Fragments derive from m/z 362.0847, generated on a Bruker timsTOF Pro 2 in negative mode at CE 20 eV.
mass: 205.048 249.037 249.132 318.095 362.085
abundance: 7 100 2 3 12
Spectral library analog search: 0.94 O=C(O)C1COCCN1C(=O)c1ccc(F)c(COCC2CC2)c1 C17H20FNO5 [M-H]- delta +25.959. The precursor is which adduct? [M-H]-. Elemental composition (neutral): C18H15F2NO5. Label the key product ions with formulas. 205.048 C12H7F2O-. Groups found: carboxylic acid, amide, benzene ring, morpholine, aryl fluoride. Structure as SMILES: O=C(O)C1COCCN1C(=O)c1ccc(Oc2ccc(F)c(F)c2)cc1.
